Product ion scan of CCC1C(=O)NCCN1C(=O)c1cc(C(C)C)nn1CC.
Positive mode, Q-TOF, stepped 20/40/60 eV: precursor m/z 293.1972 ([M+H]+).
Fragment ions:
87.056   3; 94.053   6; 95.025   3; 95.061   2; 122.049   12; 127.088   4; 136.088   21; 137.072   100; 165.103   21; 166.101   7; 180.114   28; 208.145   37; 237.171   3; 265.203   19; 293.198   94
